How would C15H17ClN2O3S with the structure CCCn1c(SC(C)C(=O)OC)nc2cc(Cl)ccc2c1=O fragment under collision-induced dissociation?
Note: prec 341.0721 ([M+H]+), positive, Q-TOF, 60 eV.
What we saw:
major | 180.0217 195.9625 [C8H3ClNOS+] 117.0578
moderate | 179.0012 [C8H4ClN2O+] 167.9675 145.0526
CCS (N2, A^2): 175.2
